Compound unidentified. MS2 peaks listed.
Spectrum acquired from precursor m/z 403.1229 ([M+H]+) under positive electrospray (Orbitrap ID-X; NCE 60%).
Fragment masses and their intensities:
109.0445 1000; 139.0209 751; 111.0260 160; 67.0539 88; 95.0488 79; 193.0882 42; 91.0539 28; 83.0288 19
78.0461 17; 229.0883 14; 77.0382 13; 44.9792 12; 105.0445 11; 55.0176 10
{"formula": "C19H19FN4O3S", "smiles": "O=S(=O)(CCC(=O)Nc1ncn(Cc2cccc(F)c2)n1)c1ccc(C)cc1"}
